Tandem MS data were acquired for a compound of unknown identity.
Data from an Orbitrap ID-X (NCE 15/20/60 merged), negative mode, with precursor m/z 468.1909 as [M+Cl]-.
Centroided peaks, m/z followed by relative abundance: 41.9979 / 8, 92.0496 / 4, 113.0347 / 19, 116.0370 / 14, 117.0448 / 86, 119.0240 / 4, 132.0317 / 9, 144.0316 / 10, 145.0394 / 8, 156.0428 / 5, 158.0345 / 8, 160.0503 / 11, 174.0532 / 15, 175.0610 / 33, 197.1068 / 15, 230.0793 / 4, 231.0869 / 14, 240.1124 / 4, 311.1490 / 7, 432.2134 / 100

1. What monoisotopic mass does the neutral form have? 433.2226
2. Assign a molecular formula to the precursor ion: C23H27ClN7O2-
3. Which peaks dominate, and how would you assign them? 432.2134 C23H26N7O2-; 117.0448 C7H5N2-; 113.0347 C4H5N2O2-
4. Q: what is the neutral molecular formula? C23H27N7O2
5. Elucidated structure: CCC(=O)NNC(=O)c1ccc(-n2nnnc2C2(Nc3ccccc3)CCCCC2)cc1
